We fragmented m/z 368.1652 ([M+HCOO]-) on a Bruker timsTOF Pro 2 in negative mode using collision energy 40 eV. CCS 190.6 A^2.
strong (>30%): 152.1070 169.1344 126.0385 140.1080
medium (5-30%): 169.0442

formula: C16H25N3O2S
fragments: 169.1344 C9H17N2O-, 152.1070 C9H14NO-, 126.0385 C6H8NS-
smiles: s1c(C)ccc1CNC(=O)NCCC(=O)NC1CCCCC1
